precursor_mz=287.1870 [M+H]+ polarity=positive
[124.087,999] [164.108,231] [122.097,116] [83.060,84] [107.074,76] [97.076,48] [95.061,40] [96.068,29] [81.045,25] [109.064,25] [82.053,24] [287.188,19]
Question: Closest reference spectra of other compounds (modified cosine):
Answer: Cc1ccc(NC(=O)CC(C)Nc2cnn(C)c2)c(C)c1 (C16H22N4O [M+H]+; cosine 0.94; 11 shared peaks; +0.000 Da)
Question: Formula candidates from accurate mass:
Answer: C16H22N4O (+1.3 ppm), C15H27ClN2O (-5.1 ppm), C15H26O5 (+5.9 ppm), C9H19FN10 (+6.7 ppm); 10 CHNOPSFCl formulas within 10 ppm
Question: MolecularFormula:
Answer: C16H22N4O
Question: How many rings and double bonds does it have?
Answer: 8
Question: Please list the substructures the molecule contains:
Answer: amide; benzene ring; pyrazole
Question: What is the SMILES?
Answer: C(C)(CC(=O)Nc1cccc(C)c1C)Nc1cnn(C)c1
Question: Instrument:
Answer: Bruker timsTOF Pro 2
Question: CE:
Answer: 20/40/60 eV combined
Question: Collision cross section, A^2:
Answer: 173.0
